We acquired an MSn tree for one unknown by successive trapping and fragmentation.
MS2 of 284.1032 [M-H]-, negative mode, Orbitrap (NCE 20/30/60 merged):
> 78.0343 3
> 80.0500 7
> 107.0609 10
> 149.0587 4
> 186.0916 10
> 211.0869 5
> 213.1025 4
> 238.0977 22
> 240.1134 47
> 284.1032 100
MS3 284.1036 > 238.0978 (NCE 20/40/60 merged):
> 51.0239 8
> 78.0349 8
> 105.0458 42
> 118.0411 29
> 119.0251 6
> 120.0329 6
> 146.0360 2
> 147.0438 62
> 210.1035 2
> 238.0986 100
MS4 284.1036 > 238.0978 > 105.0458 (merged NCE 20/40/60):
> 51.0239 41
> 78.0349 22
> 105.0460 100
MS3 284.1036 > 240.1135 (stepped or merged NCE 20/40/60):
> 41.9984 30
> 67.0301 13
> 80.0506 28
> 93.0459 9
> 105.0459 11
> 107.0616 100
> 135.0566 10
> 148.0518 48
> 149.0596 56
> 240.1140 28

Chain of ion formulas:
C15H14N3O3- -(CH2O2)-> C14H12N3O-
C15H14N3O3- -(CO2)-> C14H14N3O-
{"formula": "C15H15N3O3", "smiles": "O=C(O)CCN(Cc1ccccc1)C(=O)c1ccnnc1"}
